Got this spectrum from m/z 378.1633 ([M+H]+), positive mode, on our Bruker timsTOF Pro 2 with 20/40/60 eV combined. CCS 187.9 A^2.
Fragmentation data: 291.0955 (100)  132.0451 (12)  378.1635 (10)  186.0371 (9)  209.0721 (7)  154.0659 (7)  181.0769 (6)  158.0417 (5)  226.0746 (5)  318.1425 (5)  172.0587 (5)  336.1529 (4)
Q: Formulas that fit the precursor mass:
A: C21H25ClFNO2 (+0.6 ppm), C19H21F2N3O3 (+2.5 ppm), C9H19F4N9O3 (+3.5 ppm), C14H19F4N7O (-7.2 ppm); 92 CHNOPSFCl formulas within 10 ppm
Q: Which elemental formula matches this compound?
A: C19H21F2N3O3
Q: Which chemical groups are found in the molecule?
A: amide; benzene ring; pyridine
Q: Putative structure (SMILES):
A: c1(C(=O)Nc2ccccc2CN(CC)C(C)=O)ccnc(OCC(F)F)c1
